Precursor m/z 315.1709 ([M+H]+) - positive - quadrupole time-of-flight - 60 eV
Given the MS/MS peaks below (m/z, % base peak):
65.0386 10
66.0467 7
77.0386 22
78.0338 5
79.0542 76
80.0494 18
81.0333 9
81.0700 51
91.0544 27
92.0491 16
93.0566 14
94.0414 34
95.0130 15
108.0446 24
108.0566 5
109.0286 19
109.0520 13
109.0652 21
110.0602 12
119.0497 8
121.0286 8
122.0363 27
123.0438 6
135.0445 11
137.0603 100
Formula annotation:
C18H22N2O3
Structure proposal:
CC(C)c1occc1C(=O)N1CCC(OCc2ccncc2)C1
